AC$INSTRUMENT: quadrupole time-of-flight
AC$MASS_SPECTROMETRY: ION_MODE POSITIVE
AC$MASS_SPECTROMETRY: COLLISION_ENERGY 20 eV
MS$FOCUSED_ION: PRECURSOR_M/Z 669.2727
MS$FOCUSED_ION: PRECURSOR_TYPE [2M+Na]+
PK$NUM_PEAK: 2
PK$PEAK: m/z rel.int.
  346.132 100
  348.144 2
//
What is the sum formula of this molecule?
C14H21N5O2S
Which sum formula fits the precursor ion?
C28H42N10NaO4S2+
